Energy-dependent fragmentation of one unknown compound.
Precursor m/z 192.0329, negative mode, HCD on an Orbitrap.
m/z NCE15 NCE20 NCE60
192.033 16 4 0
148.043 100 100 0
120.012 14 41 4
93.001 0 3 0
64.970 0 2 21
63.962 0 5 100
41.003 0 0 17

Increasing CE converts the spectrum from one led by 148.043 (C5H10NO2S-) to one led by 63.962 (O2S-).
1. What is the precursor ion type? [M-H]-
2. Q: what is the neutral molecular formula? C6H11NO4S
3. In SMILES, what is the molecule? CCS(=O)(=O)N1CC(C(=O)O)C1
